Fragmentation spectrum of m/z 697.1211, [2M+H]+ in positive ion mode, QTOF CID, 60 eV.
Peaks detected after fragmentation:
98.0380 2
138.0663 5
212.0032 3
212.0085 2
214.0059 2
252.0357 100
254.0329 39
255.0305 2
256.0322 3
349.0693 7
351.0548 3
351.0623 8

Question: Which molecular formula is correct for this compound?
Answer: C14H13ClN6OS
Question: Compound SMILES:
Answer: C=CCn1c(SCc2nc(=O)[nH][nH]2)nnc1-c1cccc(Cl)c1
